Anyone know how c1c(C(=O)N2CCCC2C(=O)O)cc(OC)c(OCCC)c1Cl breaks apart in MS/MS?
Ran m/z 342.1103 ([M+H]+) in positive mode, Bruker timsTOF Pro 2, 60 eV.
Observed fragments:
65.0402 [4] [C5H5+]
79.0186 [16] [C5H3O+]
85.9922 [29]
88.9795 [11]
93.0339 [9]
94.0419 [22]
99.0004 [19]
101.0155 [4]
106.0057 [2]
111.0004 [12] [C6H4Cl+]
113.9873 [33]
126.9950 [2] [C6H4ClO+]
128.0036 [2] [C6H5ClO+]
129.0110 [75] [C6H6ClO+]
141.9828 [63]
157.0063 [77] [C7H6ClO2+]
169.9773 [7]
175.0150 [4]
185.0012 [100] [C8H6ClO3+]
